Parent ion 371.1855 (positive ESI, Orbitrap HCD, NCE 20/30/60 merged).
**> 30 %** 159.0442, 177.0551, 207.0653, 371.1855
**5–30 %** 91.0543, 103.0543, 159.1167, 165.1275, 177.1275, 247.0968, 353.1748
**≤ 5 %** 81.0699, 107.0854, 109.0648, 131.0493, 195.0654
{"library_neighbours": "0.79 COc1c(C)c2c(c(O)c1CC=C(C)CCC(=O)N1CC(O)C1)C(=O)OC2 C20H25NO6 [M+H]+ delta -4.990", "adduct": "[M+H-H2O]+", "neutral_mass": "388.1886", "formula": "C22H28O6", "diagnostic_ions": "91.0543 = benzyl/tropylium", "name": "Mycophenolic acid IV", "smiles": "COc1c(C)c2c(c(O)c1CC=C(C)CCC=C(C)CCC(=O)O)C(=O)OC2"}
